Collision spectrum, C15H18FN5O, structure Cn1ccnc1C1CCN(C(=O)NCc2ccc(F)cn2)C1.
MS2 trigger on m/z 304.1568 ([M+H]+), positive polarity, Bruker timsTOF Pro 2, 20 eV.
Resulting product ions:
peakList = [(304.1579, 18), (178.0982, 15), (153.0465, 12), (152.1189, 100), (110.0406, 2)]
